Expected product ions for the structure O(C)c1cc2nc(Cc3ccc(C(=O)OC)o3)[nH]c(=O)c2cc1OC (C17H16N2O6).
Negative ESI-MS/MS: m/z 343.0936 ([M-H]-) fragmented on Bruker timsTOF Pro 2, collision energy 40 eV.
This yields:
{"msms": [[198.043, 6], [211.052, 4], [218.071, 3], [225.031, 10], [226.038, 8], [239.047, 7], [241.062, 4], [253.026, 5], [267.042, 4], [268.048, 3], [285.053, 100], [295.038, 3], [299.068, 3], [313.047, 31], [327.064, 17], [328.072, 8]]}
Ion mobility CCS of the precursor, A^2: 190.1
